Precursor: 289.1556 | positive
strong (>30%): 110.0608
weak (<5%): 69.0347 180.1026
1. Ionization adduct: [M+H]+
2. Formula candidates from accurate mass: C9H20N8OS (+0.9 ppm), C14H25O4P (-2.5 ppm), C7H22FN6O3P (+2.8 ppm), C16H20N2O3 (+3.2 ppm); 21 CHNOPSFCl formulas within 10 ppm
3. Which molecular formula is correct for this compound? C16H20N2O3
4. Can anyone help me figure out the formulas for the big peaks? 110.0608 C6H8NO+
5. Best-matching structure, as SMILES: Cc1nc(COc2cccc(NC(=O)C(C)C)c2)oc1C
6. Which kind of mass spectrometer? Bruker timsTOF Pro 2
7. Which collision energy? 40 eV
8. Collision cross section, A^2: 165.5
